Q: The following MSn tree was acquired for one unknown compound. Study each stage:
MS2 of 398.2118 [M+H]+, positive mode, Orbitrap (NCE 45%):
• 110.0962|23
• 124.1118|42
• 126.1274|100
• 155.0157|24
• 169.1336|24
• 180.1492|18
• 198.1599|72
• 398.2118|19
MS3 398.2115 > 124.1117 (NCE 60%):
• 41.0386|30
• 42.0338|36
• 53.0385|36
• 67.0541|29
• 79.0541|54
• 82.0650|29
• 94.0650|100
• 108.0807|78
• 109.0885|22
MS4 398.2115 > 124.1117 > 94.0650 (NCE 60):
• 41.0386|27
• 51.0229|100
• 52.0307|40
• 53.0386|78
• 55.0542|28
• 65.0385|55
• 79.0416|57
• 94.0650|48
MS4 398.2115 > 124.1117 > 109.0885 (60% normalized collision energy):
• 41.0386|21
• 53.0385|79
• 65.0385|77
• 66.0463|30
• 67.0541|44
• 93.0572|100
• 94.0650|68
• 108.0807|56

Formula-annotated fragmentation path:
C19H32N3O4S+ -(C11H18N2O4S)-> C8H14N+ -(C2H6)-> C6H8N+
C19H32N3O4S+ -(C11H18N2O4S)-> C8H14N+ -(CH3)-> C7H11N+
FORMULA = C19H31N3O4S
SMILES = Cc1ccc(S(=O)(=O)NC(C(=O)NCC2(C)CCN(C)CC2)C(C)O)cc1
